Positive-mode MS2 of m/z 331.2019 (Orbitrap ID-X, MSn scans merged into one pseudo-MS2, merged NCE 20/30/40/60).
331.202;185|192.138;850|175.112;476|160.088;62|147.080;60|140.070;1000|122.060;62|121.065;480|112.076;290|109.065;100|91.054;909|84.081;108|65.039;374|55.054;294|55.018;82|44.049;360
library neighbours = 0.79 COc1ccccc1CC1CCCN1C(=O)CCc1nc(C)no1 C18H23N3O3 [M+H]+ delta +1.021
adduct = [M+H]+
neutral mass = 330.1943
candidate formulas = C11H28ClFN6O2 (0.0 ppm), C19H26N2O3 (+0.9 ppm), C9H24F2N8O3 (+2.1 ppm), C15H30F3O2P (+3.2 ppm), C18H31ClO3 (-4.7 ppm); 16 CHNOPSFCl formulas within 5 ppm
formula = C19H26N2O3
precursor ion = C19H27N2O3+
fragments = 192.138 C12H18NO+, 175.112 C12H15O+, 140.070 C7H10NO2+, 121.065 C8H9O+, 91.054 C7H7+
smiles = C1CCC(Cc2ccccc2OC)N1C(=O)C1CCN(C)C(=O)C1
